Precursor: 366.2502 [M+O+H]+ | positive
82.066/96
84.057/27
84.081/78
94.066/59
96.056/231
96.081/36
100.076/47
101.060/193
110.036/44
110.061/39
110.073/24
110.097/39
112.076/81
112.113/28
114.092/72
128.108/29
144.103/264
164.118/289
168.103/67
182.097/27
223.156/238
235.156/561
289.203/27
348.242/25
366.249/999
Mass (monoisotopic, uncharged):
349.2478
Give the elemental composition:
C18H31N5O2
Key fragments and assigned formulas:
235.156 C12H19N4O+, 223.156 C11H19N4O+, 164.118 C9H14N3+, 96.056 C4H6N3+, 82.066 C5H8N+
Predicted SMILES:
COC1CC(CN(C)CC(=O)Nc2ccnn2C2CCCC2)N(C)C1
Instrument:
Bruker timsTOF Pro 2
Energy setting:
stepped 20/40/60 eV
Collision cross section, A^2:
193.1
